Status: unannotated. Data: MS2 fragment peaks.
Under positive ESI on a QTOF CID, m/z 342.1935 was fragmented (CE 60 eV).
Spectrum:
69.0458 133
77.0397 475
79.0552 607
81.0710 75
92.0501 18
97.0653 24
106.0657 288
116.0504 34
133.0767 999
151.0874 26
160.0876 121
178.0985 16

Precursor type [M+H]+; M(neutral) = 342.1935 - 1.0073 = 341.1862 Da.
Taking C18H23N5O2 from the 30 candidates at 10 ppm (+3.1 ppm error, RDBE 10).
Identify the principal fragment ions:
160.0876 C9H10N3+, loss of C9H14N2O2
133.0767 C8H9N2+, loss of C10H15N3O2
116.0504 C8H6N+, loss of C10H18N4O2
106.0657 C7H8N+, loss of C11H16N4O2
81.0710 C6H9+, loss of C12H15N5O2
79.0552 C6H7+, loss of C12H17N5O2
77.0397 C6H5+, loss of C12H19N5O2
69.0458 C3H5N2+, loss of C15H19N3O2
Conclusion: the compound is O=C(NC1CC(Cn2cccn2)CC1O)c1cnc2c(n1)CCCC2, formula C18H23N5O2.
